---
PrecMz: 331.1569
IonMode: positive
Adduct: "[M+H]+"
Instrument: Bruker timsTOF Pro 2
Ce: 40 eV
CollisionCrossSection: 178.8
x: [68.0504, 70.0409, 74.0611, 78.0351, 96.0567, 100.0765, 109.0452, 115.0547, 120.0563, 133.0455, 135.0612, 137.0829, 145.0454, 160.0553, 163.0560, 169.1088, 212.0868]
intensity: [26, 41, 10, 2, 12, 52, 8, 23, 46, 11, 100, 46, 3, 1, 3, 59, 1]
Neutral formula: C17H19FN4O2
Elucidated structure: COC1CC(c2ncn[nH]2)N(C(=O)CC=Cc2ccccc2F)C1
